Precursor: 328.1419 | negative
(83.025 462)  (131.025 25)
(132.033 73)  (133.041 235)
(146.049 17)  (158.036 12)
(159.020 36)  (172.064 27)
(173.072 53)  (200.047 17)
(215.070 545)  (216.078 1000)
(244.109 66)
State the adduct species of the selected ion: [M-H]-. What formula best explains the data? C16H19N5O3. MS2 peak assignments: 244.109 C13H14N3O2-; 216.078 C11H10N3O2-; 173.072 C10H9N2O-; 133.041 C7H5N2O-; 83.025 C3H3N2O-. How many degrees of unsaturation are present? 10. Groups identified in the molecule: amide; benzene ring; imidazole. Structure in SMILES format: C(=O)(NC(C)(C)c1noc(C)n1)c1ccc2[nH]c(OCC)nc2c1. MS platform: Bruker timsTOF Pro 2. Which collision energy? 40 eV. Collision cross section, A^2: 190.0.
